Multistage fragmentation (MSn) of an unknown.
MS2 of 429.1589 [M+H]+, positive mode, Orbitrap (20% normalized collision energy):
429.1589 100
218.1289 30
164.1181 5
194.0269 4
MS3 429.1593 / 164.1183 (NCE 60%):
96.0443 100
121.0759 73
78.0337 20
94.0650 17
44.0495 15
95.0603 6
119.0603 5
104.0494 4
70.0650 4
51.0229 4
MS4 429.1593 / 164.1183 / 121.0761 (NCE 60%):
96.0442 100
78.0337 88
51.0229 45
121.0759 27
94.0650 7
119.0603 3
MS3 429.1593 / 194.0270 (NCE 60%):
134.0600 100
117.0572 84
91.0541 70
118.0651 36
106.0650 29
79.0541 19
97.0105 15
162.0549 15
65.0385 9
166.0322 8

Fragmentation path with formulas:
C21H25N4O4S+, minus C12H11NO4S gives C9H14N3+, minus C2H5N gives C7H9N2+
C21H25N4O4S+, minus C12H17N3O2 gives C9H8NO2S+
Question: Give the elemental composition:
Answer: C21H24N4O4S
Question: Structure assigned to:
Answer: 1-METHYL-5-{3-OXO-3-[4-(PYRIDIN-2-YL)PIPERAZIN-1-YL]PROPANESULFONYL}-2,3-DIHYDRO-1H-INDOL-2-ONE
Question: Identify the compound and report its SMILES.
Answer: CN1C(=O)Cc2cc(S(=O)(=O)CCC(=O)N3CCN(c4ccccn4)CC3)ccc21
